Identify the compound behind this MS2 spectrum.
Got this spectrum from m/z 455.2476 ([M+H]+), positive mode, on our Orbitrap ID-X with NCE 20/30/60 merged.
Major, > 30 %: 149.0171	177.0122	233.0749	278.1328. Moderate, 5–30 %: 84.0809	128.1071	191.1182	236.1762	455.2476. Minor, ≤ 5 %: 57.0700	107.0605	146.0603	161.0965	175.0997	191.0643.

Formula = C25H34N4O2S
Name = Tenovin-6
Smiles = c1cc(NC(=S)NC(=O)c2ccc(C(C)(C)C)cc2)ccc1NC(=O)CCCCN(C)C
